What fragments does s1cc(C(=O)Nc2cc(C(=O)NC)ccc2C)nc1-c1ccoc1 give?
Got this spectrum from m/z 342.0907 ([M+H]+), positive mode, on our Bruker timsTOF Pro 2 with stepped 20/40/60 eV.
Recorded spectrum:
strong (>30%): 311.0489 [C16H11N2O3S+] 177.9963 [C8H4NO2S+]
medium (5-30%): 342.0910 [C17H16N3O3S+] 150.0012 [C7H4NOS+] 147.0922 [C9H11N2+] 134.0605 [C8H8NO+] 106.0291 105.0702
CCS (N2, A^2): 184.7
